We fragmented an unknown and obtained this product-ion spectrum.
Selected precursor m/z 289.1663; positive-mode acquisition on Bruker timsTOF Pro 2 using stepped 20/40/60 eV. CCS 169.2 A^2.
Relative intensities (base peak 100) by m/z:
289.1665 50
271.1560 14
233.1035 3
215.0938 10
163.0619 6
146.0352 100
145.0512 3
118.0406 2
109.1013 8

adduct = [M+H]+
formula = C15H20N4O2
name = N-(2,2,5,5-tetramethyloxolan-3-yl)pyrazolo[1,5-b]pyridazine-3-carboxamide
smiles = CC1(C)CC(NC(=O)c2cnn3ncccc23)C(C)(C)O1
